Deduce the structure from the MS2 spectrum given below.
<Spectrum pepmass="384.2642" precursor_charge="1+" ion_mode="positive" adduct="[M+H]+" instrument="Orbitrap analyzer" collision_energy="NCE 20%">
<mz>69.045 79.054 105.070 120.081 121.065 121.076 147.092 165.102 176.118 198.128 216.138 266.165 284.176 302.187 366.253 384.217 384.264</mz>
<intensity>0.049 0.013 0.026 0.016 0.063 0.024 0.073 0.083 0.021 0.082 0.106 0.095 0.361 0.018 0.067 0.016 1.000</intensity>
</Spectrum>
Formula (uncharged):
C23H33N3O2
Report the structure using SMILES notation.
OC1CC(Cn2cccn2)CC1NCc1ccccc1COC1CCCCC1
